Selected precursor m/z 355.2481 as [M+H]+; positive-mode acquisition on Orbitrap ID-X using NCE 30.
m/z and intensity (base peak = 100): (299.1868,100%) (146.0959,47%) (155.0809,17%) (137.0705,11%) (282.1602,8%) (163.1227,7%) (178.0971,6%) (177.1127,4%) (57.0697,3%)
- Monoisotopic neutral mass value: 354.2420
- Molecular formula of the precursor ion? C21H31N4O+
- Which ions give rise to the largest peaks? 299.1868 C17H23N4O+, 282.1602 C17H20N3O+, 178.0971 C9H12N3O+, 177.1127 C9H13N4+, 163.1227 C10H15N2+, 146.0959 C10H12N+, 137.0705 C7H9N2O+, 57.0697 C4H9+
- The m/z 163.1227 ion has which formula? C10H15N2+
- What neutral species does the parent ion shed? C4H8 (butene) to 299.1868
- Motif-indicating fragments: 57.0697 = butyl cation
- What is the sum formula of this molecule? C21H30N4O
- Note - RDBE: 9
- Can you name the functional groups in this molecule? amide, primary amine, benzene ring, pyrrolidine, pyrazole
- Resolved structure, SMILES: CC(C)c1cc(C(=O)N2CC(N)C(c3ccccc3)C2)nn1C(C)(C)C
